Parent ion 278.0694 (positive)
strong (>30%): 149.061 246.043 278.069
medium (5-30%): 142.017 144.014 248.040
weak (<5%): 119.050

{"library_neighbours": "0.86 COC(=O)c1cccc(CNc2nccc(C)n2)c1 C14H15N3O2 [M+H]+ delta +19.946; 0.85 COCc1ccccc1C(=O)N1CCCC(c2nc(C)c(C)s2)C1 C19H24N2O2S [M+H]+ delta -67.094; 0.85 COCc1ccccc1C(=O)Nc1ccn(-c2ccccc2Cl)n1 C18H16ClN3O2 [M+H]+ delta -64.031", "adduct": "[M+H]+", "neutral_mass": "277.0618", "formula": "C13H12ClN3O2", "neutral_losses": "CH4O (methanol) to 246.043", "groups": "ester; methoxy; benzene ring; pyrimidine; aryl chloride", "smiles": "COC(=O)c1cccc(CNc2ncc(Cl)cn2)c1", "instrument": "Bruker timsTOF Pro 2", "collision_energy": "20 eV", "ccs": "162.3"}
